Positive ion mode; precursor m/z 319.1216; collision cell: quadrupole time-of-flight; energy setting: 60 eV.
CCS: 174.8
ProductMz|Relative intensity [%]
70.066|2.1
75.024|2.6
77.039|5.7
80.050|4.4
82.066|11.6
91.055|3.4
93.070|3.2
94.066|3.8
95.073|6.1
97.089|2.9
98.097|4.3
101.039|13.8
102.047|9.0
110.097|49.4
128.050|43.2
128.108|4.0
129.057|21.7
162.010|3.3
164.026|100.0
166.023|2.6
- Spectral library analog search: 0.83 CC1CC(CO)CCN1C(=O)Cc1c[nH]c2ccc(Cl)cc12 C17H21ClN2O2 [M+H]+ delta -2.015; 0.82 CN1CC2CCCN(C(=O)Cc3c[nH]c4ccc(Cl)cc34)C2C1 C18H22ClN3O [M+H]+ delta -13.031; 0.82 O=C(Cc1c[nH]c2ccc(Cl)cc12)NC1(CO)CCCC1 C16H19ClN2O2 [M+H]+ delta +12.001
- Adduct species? [M+H]+
- Formula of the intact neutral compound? C17H19ClN2O2
- Fragmentation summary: 164.026 C9H7ClN+; 129.057 C9H7N+; 128.050 C9H6N+; 110.097 C7H12N+; 101.039 C8H5+
- If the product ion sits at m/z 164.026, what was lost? C8H13NO2
- Any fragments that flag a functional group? 77.039 = phenyl
- Compute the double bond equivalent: 9
- Structure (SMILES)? O=C(Cc1c[nH]c2cc(Cl)ccc12)N1CCCC2CC21CO
